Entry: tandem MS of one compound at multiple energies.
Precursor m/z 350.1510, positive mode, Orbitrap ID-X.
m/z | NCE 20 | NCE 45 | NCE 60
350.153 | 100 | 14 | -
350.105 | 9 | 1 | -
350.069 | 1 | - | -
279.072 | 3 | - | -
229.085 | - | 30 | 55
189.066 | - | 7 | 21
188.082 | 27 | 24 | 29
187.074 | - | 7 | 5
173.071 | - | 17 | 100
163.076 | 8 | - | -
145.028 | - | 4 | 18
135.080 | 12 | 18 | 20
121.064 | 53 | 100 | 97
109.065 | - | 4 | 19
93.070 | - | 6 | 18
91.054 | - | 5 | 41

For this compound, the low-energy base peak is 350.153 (C20H20N3O3+) and the high-energy base peak is 173.071 (C10H9N2O+).
Q: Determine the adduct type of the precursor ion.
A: [M+H]+
Q: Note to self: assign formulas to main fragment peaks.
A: 189.066 C10H9N2O2+, 188.082 C10H10N3O+, 173.071 C10H9N2O+, 135.080 C9H11O+, 121.064 C8H9O+, 109.065 C7H9O+, 93.070 C7H9+, 91.054 C7H7+
Q: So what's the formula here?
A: C20H19N3O3
Q: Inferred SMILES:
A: CCc1nc2cc(-c3noc(CCc4ccccc4OC)n3)ccc2o1
